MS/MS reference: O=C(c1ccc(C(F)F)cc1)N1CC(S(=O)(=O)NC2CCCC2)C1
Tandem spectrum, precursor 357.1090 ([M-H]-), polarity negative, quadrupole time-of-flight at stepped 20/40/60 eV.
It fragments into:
| m/z | rel. int. | ion |
|---|---|---|
| 357.1094 | 35 | C16H19F2N2O3S- |
| 293.1471 | 100 |  |
| 209.0657 | 3 |  |
| 188.0518 | 2 | C11H7FNO- |
| 170.0422 | 4 | C8H6F2NO- |
| 148.0442 | 13 | C5H10NO2S- |
| 127.0368 | 13 | C7H5F2- |
| 107.0304 | 9 | C7H4F- |
Collision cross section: 187.1
